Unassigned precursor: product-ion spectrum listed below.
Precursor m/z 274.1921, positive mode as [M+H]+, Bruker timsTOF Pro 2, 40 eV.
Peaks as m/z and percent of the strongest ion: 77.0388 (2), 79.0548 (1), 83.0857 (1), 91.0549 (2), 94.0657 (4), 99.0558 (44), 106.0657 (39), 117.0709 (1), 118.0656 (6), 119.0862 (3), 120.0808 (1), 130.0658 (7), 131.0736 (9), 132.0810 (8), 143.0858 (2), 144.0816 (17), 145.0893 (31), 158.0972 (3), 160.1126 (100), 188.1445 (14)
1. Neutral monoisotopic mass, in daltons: 273.1841
2. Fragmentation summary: 160.1126 C11H14N+, 145.0893 C10H11N+, 144.0816 C10H10N+, 106.0657 C7H8N+, 99.0558 C4H7N2O+
3. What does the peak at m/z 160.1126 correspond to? C11H14N+
4. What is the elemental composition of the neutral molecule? C16H23N3O
5. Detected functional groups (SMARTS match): aniline nitrogen, urea, benzene ring
6. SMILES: CC(Nc1ccccc1CN1CCNC1=O)C1CCC1
